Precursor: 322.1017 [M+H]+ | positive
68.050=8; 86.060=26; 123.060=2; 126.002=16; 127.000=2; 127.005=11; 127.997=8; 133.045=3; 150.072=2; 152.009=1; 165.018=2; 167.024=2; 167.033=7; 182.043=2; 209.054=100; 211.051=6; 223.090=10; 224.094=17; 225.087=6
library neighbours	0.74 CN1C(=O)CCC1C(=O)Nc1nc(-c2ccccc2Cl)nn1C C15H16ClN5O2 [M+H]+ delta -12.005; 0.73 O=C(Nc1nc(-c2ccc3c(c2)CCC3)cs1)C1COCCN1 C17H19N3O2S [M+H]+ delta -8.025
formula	C15H16FN3O2S
fragments	209.054 C10H10FN2S+, 86.060 C4H8NO+, 68.050 C4H6N+
smiles	Cc1sc(NC(=O)C2CC(O)CN2)nc1-c1ccc(F)cc1
instrument	Bruker timsTOF Pro 2
collision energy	40 eV
ccs	175.9
